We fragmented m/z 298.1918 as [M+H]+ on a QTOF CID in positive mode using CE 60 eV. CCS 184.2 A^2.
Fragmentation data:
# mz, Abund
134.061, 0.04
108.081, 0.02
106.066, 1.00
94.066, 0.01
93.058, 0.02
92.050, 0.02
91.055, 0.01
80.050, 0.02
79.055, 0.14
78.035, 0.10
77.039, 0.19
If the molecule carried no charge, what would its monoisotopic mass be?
297.1841
Write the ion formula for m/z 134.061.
C8H8NO+
Going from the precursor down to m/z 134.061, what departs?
C10H16N2
What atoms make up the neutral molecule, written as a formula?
C18H23N3O
Identified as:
2-methyl-4-{[(2-methylpyridin-3-yl)methyl]amino}-N-(propan-2-yl)benzamide
Translate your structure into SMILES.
Cc1cc(NCc2cccnc2C)ccc1C(=O)NC(C)C
